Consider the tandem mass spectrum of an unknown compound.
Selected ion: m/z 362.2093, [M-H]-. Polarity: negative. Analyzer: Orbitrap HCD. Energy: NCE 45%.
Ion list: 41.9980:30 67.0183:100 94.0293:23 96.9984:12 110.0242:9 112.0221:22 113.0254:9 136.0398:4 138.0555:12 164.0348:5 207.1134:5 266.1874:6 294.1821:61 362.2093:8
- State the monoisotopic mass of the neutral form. 363.2158
- Which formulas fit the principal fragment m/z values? 294.1821 C15H24N3O3-, 138.0555 C7H8NO2-, 94.0293 C5H4NO-, 67.0183 C4H3O-, 41.9980 CNO-
- Give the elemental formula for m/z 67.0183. C4H3O-
- Which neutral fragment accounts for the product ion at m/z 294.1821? C4H4O
- Molecular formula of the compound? C19H29N3O4
- Index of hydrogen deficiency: 7
- Detected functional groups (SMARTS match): amide; tertiary amine; morpholine; furan
- Give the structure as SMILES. CC(NC(=O)c1ccoc1)C(=O)NCC1(N2CCOCC2)CCCCC1
